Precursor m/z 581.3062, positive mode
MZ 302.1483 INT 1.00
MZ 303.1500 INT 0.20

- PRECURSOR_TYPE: [2M+Na]+
- Provide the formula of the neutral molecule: C14H21N3O3
- MS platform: Bruker timsTOF Pro 2
- Which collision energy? 60 eV
- CCS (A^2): 238.9
